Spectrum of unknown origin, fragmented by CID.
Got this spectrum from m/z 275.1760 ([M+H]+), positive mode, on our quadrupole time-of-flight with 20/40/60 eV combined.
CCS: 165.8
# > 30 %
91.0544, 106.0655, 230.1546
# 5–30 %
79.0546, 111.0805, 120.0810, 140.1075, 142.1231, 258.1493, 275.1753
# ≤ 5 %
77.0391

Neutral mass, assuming [M+H]+: 275.1760 - 1.0073 = 274.1687 Da.
Got 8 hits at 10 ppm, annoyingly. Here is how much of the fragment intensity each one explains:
C9H22N8S -0.3 ppm, 53%
C16H22N2O2 +2.2 ppm, 100%
C9H19FN8O +7.8 ppm, 61%
Record: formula C16H22N2O2; mass accuracy +2.2 ppm; RDBE 7; chosen by fragment support.
Formulas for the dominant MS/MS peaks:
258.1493 C16H20NO2+, loss of ammonia (H3N)
230.1546 C15H20NO+, loss of formamide (or NH3 + CO) (CH3NO)
142.1231 C8H16NO+, loss of C8H7NO
140.1075 C8H14NO+, loss of C8H9NO
120.0810 C8H10N+, loss of C8H13NO2
111.0805 C7H11O+, loss of C9H12N2O
106.0655 C7H8N+, loss of C9H15NO2
91.0544 C7H7+, loss of C9H16N2O2; benzyl/tropylium
79.0546 C6H7+, loss of C10H16N2O2
Matched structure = 2-amino-1-{octahydro-2H-pyrano[3,2-c]pyridin-6-yl}-2-phenylethan-1-one, C16H22N2O2, C12CCN(C(=O)C(N)c3ccccc3)CC1CCCO2
